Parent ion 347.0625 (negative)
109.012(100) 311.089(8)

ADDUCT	[M-H]-
NEUTRAL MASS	348.0699
FORMULA	C17H17ClN2O2S
PRECURSOR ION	C17H16ClN2O2S-
FRAGMENTS	311.089 C17H15N2O2S-; 109.012 C6H5S-
RDBE	10
SMILES	O=C(CCc1ccc(Cl)s1)NC1CCN(c2ccccc2)C1=O
INSTRUMENT	Bruker timsTOF Pro 2
COLLISION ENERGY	20/40/60 eV combined
CCS	185.5
